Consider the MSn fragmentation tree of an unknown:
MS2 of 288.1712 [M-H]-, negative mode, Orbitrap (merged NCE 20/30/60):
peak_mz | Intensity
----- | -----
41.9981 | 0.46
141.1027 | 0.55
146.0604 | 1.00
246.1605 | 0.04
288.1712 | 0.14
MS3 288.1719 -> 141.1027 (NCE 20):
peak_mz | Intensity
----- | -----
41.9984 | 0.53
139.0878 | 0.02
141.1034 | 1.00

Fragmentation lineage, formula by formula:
C16H22N3O2- -(C9H9NO)-> C7H13N2O-
Formula: C16H23N3O2
Smiles: C1NCCC1CCC(=O)NC(Cc1ccccc1)C(N)=O
